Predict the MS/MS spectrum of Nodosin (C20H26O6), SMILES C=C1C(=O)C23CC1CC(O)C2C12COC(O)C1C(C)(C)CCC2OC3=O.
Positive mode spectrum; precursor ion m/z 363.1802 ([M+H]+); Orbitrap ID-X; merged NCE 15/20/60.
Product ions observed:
+++, >30%: 281.154 [C19H21O2+] / 299.165 [C19H23O3+] / 327.159 [C20H23O4+] / 345.169 [C20H25O5+] / 363.180 [C20H27O6+]
++, 5-30%: 67.054 [C5H7+] / 79.054 [C6H7+] / 81.069 [C6H9+] / 91.054 [C7H7+] / 93.070 [C7H9+] / 95.085 [C7H11+] / 105.070 [C8H9+] / 107.049 [C7H7O+] / 107.085 [C8H11+] / 119.085 [C9H11+] / 121.101 [C9H13+] / 123.116 [C9H15+] / 135.044 [C8H7O2+] / 253.158 [C18H21O+] / 309.149 [C20H21O3+]
